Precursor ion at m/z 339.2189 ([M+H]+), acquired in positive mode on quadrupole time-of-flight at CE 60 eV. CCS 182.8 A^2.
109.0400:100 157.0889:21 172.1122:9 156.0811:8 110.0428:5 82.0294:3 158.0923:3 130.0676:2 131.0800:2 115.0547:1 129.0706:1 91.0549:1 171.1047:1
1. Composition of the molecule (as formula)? C20H26N4O
2. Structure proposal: c1(CCNC(=O)c2cnn(C(C)C)c2C)cn(C)c2c(C)cccc12
3. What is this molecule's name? N-[2-(1,7-dimethyl-1H-indol-3-yl)ethyl]-5-methyl-1-(propan-2-yl)-1H-pyrazole-4-carboxamide
